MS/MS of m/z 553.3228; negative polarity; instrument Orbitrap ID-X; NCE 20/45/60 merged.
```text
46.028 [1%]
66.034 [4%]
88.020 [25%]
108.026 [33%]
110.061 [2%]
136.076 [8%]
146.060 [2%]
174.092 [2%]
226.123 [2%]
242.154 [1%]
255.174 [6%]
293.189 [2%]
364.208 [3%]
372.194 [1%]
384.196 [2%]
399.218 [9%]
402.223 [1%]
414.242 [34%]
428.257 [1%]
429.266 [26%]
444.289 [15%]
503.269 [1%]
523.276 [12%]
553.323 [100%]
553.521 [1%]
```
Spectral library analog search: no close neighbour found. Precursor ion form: [M-H]-. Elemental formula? C33H44F2N2O3. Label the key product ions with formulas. 429.266 C29H35NO2-, 414.242 C28H32NO2-, 108.026 C3H4F2NO-. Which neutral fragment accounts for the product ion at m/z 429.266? C4H8F2NO. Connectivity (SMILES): CC1(C)CCC2(NC(=O)C(C)(F)F)CCC3(C)C(C(=O)C=C4C5(C)C=C(C#N)C(=O)C(C)(C)C5CCC43C)C2C1. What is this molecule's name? Omaveloxolone.
